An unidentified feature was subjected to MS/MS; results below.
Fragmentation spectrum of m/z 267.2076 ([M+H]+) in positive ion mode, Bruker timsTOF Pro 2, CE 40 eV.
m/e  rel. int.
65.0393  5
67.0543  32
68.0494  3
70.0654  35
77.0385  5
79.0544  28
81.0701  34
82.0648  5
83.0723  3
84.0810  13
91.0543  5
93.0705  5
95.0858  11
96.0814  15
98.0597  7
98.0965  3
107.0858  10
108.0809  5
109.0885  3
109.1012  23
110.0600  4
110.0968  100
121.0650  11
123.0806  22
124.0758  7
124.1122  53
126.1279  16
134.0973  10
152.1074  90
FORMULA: C15H26N2O2
SMILES: O=C(NCCC1(O)CCC1)N1CCCC(C2CC2)C1
NAME: 3-cyclopropyl-N-[2-(1-hydroxycyclobutyl)ethyl]piperidine-1-carboxamide
